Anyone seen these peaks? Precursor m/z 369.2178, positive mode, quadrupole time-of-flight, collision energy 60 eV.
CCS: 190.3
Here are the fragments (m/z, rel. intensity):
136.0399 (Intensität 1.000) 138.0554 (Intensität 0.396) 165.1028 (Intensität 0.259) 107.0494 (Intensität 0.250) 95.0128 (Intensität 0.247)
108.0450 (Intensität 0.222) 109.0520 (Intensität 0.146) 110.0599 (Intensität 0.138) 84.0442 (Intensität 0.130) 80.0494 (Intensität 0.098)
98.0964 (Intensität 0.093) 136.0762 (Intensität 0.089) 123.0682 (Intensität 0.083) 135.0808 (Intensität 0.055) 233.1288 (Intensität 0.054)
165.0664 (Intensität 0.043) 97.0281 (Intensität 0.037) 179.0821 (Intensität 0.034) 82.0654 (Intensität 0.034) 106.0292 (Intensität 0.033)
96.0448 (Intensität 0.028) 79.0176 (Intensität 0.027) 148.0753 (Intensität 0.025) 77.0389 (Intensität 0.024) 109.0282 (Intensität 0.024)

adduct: [M+H]+
formula: C22H28N2O3
smiles: CCOc1ccc(CCC2CCN(C(=O)c3ccc(=O)n(C)c3)CC2)cc1
